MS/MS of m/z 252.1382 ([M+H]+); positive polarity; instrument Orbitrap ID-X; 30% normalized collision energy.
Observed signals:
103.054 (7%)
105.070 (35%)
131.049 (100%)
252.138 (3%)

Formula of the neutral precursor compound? C17H17NO. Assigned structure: O=C(C=Cc1ccccc1)NCCc1ccccc1. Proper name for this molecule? N-Phenethylcinnamamide. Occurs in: Acmella radicans, Spilanthes radicans, Clausena lansium, Clausena indica and others.
